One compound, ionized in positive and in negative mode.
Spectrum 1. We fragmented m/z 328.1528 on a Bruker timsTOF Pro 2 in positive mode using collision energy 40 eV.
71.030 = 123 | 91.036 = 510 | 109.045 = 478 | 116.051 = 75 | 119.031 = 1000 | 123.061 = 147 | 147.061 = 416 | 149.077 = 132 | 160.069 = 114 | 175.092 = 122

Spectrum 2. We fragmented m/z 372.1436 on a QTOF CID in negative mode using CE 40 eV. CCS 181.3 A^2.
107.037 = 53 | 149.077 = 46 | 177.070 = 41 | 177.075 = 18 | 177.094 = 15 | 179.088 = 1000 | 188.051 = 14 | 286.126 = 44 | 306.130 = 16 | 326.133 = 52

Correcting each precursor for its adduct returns 327.1455 from 328.1528 as [M+H]+, 327.1454 from 372.1436 as [M+HCOO]-.
Formula	C17H20F3NO2
Fragments	from the [M+H]+ precursor, 147.061 C10H8F+; 123.061 C8H8F+; 119.031 C5H5F2O+; 109.045 C7H6F+; 91.036 C4H5F2+
Smiles	O=C(NCC1(c2cccc(F)c2)CCOCC1)C1CC1C(F)F
